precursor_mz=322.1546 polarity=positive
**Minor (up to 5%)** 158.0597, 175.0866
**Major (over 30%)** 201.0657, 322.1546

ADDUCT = [M+H]+
FORMULA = C19H19N3O2
FRAGMENTS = 201.0657 C11H9N2O2+
RDBE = 12
SMILES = O=C(NCCc1ccccc1)NCc1ccc(-c2ccco2)nc1
INSTRUMENT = Orbitrap ID-X
COLLISION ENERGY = 20% (normalized)
